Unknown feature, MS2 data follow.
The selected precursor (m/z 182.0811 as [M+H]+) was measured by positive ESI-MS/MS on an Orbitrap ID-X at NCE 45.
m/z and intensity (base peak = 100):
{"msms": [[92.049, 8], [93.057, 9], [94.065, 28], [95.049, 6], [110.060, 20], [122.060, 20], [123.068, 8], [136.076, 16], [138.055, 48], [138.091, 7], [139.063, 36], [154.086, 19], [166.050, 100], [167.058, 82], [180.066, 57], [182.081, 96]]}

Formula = C9H11NO3
Smiles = CCc1cc(C(=O)O)cn(C)c1=O
